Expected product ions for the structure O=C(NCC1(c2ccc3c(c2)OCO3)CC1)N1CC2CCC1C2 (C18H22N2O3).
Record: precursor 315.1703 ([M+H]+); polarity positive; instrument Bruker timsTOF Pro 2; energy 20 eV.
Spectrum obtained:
+++, > 30 %	124.076 [C7H10NO+] / 315.171 [C18H23N2O3+]
++, 5–30 %	141.103 [C7H13N2O+] / 81.070 [C6H9+] / 80.049 [C5H6N+] / 98.096 [C6H12N+]
+, ≤ 5 %	175.076 [C11H11O2+] / 79.054 [C6H7+] / 96.081 [C6H10N+]
